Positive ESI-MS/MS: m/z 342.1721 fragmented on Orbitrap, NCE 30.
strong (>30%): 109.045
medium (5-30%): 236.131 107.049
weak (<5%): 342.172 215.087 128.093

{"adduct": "[M+H]+", "precursor_ion": "C18H21FN5O+", "formula": "C18H20FN5O", "rdbe": "11", "groups": "benzene ring, aryl fluoride", "smiles": "CCCn1nnnc1NCc1ccccc1OCc1ccc(F)cc1"}
